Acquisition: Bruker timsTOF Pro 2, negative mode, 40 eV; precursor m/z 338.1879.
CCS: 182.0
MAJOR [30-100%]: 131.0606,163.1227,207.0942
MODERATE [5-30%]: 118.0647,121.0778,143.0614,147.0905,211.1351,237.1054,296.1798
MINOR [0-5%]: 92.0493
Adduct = [M-H]-
Candidate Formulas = C13H25N9S (-0.5 ppm), C20H25N3O2 (+1.5 ppm), C14H27F2N3O4 (-5.3 ppm), C17H29N3O2S (-8.5 ppm), C12H26FN5O5 (+10.0 ppm); 30 CHNOPSFCl formulas within 10 ppm
Formula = C20H25N3O2
Groups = amide, aniline nitrogen, benzene ring
Smiles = CC(=O)Nc1ccc(C)cc1NCC(=O)N(c1ccccc1)C(C)C
